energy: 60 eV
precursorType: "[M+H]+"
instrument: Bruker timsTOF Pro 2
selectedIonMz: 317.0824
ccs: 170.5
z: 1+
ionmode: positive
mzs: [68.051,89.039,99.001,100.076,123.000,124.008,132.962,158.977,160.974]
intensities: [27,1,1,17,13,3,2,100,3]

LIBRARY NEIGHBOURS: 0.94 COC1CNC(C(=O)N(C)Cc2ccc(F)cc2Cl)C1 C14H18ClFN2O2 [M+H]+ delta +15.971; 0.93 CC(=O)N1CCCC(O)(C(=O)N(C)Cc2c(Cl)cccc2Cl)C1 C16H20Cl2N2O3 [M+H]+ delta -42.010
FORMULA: C14H18Cl2N2O2
RDBE: 6
GROUPS: amide; methoxy; secondary amine; benzene ring; pyrrolidine; aryl chloride
SMILES: COC1CNC(C(=O)N(C)Cc2cccc(Cl)c2Cl)C1
